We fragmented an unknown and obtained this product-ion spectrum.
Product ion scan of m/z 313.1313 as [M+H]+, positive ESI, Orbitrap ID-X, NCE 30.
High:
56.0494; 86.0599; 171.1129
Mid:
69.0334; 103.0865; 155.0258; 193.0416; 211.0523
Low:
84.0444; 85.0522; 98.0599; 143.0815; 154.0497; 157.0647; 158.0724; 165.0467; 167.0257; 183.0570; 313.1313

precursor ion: C15H22ClN2O3+
fragments: 171.1129 C8H15N2O2+, 103.0865 C4H11N2O+, 86.0599 C4H8NO+, 69.0334 C4H5O+, 56.0494 C3H6N+
formula: C15H21ClN2O3
smiles: C(CCC(=O)NN1CCOCC1)Oc1ccc(Cl)cc1C
